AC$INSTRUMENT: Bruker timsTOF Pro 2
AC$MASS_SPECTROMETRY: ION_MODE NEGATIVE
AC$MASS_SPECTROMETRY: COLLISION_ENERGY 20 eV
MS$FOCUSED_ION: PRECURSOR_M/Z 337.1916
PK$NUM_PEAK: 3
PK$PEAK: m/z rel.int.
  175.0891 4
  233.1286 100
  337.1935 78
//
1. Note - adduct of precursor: [M-H]-
2. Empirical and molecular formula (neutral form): C21H26N2O2
3. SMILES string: CC(C)Cc1ccccc1C(=O)NCC(=O)NCCc1ccccc1
